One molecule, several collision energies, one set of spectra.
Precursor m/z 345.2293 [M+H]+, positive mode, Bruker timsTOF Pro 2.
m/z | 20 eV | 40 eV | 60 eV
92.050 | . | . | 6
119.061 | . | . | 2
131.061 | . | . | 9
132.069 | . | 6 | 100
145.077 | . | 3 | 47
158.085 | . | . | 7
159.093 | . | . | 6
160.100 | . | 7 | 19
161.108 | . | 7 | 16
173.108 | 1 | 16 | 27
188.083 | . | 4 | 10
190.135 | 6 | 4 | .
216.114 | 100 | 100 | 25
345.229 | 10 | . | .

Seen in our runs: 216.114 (C12H14N3O+) tops the low-energy scan, 132.069 (C8H8N2+) tops the high-energy scan.
Formula: C19H28N4O2
Smiles: c12ccccc1n(CC)c(CCNC(=O)NC(CC)C1CCCO1)n2
